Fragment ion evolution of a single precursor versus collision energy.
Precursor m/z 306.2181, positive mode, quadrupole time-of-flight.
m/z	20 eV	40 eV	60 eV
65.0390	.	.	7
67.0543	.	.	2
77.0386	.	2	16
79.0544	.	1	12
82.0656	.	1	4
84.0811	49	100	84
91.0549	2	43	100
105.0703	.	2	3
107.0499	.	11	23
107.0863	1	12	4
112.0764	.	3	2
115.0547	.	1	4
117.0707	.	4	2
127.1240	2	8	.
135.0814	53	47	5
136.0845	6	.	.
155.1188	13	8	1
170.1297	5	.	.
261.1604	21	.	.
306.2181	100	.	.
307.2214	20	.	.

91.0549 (C7H7+) becomes the base peak at high energy, while 306.2181 (C17H28N3O2+) holds that role at low energy.
Adduct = [M+H]+
Fragments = 261.1604 C15H21N2O2+; 155.1188 C8H15N2O+; 135.0814 C9H11O+; 107.0863 C8H11+; 107.0499 C7H7O+; 91.0549 C7H7+; 84.0811 C5H10N+; 79.0544 C6H7+
Formula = C17H27N3O2
Smiles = C1CC(N(C)C)CN(C(=O)NCc2ccccc2OCC)C1
